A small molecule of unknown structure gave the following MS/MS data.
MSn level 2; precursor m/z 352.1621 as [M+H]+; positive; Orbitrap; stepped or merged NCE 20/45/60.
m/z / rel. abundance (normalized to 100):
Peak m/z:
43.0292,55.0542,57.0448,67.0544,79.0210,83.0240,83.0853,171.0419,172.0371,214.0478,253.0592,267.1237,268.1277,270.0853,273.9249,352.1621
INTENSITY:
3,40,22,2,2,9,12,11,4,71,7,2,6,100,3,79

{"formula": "C18H20F3N3O", "smiles": "COc1cc(-c2ccc(C(F)(F)F)cc2)nc(NC2CCCCC2)n1"}
